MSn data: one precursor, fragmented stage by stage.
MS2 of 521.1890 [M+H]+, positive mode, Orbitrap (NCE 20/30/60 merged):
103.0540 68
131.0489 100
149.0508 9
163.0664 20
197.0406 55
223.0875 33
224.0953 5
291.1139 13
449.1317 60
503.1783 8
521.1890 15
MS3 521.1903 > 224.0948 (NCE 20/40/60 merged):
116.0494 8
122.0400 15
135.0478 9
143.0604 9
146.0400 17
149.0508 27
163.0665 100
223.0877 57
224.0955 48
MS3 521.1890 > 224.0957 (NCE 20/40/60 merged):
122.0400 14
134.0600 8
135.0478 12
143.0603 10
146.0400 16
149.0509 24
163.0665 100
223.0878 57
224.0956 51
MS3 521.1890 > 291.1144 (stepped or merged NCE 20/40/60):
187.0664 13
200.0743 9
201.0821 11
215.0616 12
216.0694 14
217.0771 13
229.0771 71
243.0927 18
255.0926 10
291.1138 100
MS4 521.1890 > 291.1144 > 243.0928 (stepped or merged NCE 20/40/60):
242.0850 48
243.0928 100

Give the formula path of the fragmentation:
C26H28F3N2O6+ -(C15H15F2O4)-> C11H13FN2O2+
C26H28F3N2O6+ -(C11H12F2O3)-> C15H16FN2O3+ -(CH4O2)-> C14H12FN2O+
Q: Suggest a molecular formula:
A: C26H27F3N2O6
Q: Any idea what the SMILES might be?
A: CC(C)(CO)c1cc2cc(NC(=O)C3(c4ccc5c(c4)OC(F)(F)O5)CC3)c(F)cc2n1CC(O)CO
Q: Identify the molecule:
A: Tezacaftor
